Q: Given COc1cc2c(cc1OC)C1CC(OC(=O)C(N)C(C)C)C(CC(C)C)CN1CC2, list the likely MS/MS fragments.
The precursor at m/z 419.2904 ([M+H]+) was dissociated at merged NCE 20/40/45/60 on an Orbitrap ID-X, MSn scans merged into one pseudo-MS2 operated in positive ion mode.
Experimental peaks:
55.054 6 C4H7+
69.070 7 C5H9+
91.054 6 C7H7+
131.073 11 C9H9N+
133.065 4 C9H9O+
147.068 5 C9H9NO+
148.076 12 C9H10NO+
150.067 5 C9H10O2+
165.091 22 C10H13O2+
176.070 21 C10H10NO2+
177.078 10 C10H11NO2+
190.086 27 C11H12NO2+
192.102 66 C11H14NO2+
205.109 29 C12H15NO2+
302.211 100 C19H28NO2+
419.291 18 C24H39N2O4+
